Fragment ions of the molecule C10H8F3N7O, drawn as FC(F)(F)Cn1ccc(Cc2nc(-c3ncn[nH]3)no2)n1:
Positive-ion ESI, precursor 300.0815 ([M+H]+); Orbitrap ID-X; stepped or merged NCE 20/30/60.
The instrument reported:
strong (over 30%): 110.046; 163.048; 181.058; 300.082 | medium (5 to 30%): 68.024; 81.045; 94.053; 110.021; 191.043 | weak (up to 5%): 54.034; 93.045; 111.030; 116.031; 123.029
